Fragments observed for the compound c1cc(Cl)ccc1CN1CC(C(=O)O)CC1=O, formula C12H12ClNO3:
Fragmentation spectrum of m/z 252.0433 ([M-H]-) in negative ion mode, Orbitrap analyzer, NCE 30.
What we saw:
#mz|Abund|assignment
208.054|100|C11H11ClNO-
252.044|75|C12H11ClNO3-
135.996|54|C7H3ClN-
166.007|54|C8H5ClNO-
138.012|29|C7H5ClN-
222.033|22|C11H9ClNO2-
67.967|14|
118.030|8|
